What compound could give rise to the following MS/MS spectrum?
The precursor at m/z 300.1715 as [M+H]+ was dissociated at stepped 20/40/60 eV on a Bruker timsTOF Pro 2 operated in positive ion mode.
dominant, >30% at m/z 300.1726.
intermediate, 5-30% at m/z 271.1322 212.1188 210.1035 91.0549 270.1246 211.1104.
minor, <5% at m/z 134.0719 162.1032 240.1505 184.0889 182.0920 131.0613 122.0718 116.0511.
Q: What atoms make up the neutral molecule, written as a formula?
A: C17H21N3O2
Q: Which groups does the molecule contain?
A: ester, methoxy, benzene ring
Q: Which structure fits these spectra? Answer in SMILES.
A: CCC(c1ccccc1)c1nnc2n1CCC(C(=O)OC)C2
